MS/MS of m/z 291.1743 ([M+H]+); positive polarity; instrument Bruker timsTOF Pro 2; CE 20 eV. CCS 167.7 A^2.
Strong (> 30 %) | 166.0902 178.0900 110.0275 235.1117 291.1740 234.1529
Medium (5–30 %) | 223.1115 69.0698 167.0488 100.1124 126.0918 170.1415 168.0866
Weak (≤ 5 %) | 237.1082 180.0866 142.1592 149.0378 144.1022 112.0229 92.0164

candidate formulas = C13H24ClFN4 (-1.1 ppm), C13H26N2O3S (+2.1 ppm), C8H21F3N6O2 (-2.7 ppm), C18H23FO2 (-4.1 ppm), C15H24F2O3 (-8.0 ppm); 14 CHNOPSFCl formulas within 10 ppm
formula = C13H26N2O3S
smiles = CC(C1CC1)N(C)C(=O)NCCS(=O)(=O)C(C)(C)C
name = 1-(1-cyclopropylethyl)-1-methyl-3-[2-(2-methylpropane-2-sulfonyl)ethyl]urea
